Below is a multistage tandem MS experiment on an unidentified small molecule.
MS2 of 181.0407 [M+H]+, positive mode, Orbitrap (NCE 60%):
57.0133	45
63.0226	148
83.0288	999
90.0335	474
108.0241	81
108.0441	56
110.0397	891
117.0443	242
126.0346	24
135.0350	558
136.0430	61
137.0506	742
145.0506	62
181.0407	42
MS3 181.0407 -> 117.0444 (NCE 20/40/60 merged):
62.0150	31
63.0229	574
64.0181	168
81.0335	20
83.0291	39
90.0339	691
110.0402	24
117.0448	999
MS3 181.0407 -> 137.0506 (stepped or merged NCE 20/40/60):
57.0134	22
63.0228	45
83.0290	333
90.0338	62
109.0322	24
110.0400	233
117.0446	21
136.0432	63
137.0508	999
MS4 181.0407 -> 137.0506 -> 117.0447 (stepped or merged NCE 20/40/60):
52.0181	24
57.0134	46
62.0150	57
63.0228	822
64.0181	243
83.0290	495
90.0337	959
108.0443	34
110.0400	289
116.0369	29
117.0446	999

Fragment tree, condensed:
C8H6FN2O2+ -(CHFO2)-> C7H5N2+
C8H6FN2O2+ -(CO2)-> C7H6FN2+ -(FH)-> C7H5N2+
FORMULA	C8H5FN2O2
SMILES	O=C(O)c1cc2nc[nH]c2cc1F
